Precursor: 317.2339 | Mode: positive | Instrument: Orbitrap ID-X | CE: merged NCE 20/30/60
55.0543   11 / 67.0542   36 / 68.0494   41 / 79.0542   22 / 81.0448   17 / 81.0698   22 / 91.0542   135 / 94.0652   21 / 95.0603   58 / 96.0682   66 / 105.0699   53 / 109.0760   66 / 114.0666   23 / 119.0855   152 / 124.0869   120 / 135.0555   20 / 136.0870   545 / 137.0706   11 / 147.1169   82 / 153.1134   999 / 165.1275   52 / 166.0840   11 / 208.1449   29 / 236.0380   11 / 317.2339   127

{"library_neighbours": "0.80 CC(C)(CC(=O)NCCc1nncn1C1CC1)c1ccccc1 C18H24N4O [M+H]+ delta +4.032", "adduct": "[M+H]+", "formula": "C18H28N4O", "smiles": "Cn1nc(C2CC2)nc1CNC1(CO)C2CC3CC(C2)CC1C3"}
